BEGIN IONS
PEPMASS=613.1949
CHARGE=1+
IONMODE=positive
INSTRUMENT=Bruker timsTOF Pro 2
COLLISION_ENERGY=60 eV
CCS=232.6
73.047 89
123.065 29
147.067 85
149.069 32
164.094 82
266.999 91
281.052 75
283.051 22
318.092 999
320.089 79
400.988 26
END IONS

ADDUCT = [2M+Na]+
FORMULA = C10H21N3O3S2
SMILES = CC(C)N(C)C(=O)C1CSCN1S(=O)(=O)N(C)C
